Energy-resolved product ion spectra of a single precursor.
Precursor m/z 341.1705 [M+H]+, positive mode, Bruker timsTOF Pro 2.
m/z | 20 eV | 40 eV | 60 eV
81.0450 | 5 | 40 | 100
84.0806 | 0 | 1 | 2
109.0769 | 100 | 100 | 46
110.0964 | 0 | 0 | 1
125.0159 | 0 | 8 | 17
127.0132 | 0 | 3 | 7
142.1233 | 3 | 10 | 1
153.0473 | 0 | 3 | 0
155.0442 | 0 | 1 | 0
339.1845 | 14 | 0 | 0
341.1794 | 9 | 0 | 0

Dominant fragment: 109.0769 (C6H9N2+) at low energy, 81.0450 (C4H5N2+) at high energy.
List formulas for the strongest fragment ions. 109.0769 C6H9N2+; 81.0450 C4H5N2+. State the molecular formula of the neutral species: C15H19F3N6. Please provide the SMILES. CCn1cc(CN2CCN(c3nccc(C(F)(F)F)n3)CC2)cn1.
